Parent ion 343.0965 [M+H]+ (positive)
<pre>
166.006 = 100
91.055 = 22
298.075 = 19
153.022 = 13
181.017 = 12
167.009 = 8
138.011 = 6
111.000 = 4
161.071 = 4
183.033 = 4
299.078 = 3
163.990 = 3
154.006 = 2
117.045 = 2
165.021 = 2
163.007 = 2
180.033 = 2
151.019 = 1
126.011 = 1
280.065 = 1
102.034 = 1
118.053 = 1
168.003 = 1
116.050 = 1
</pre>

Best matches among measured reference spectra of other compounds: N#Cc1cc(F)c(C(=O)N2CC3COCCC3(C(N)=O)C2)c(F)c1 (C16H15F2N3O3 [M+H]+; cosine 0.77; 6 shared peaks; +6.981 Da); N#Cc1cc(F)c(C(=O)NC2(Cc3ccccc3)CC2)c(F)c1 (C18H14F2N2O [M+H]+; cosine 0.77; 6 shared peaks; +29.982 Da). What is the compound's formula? C17H15ClN4O2. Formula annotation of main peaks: 298.075 C16H13ClN3O+; 181.017 C8H6ClN2O+; 166.006 C8H5ClNO+; 161.071 C9H9N2O+; 153.022 C7H6ClN2+; 138.011 C7H5ClN+; 111.000 C6H4Cl+; 91.055 C7H7+. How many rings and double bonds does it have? 12. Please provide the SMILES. NC(=O)c1cc(Cl)ccc1NCc1nnc(Cc2ccccc2)o1. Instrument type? Bruker timsTOF Pro 2. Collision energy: 40 eV. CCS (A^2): 181.9.
